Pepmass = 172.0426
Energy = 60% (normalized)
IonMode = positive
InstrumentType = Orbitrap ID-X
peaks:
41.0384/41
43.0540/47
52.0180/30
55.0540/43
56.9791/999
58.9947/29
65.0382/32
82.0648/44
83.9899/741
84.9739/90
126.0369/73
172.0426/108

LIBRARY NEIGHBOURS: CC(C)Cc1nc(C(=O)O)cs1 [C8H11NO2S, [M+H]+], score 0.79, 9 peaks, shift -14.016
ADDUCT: [M+H]+
NEUTRAL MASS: 171.0354
FORMULA: C7H9NO2S
FRAGMENTS: 126.0369 C6H8NS+; 83.9899 C3H2NS+; 43.0540 C3H7+
NEUTRAL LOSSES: CH2O2 (formic acid (or H2O + CO)) to 126.0369
SMILES: CC(C)c1nc(C(=O)O)cs1
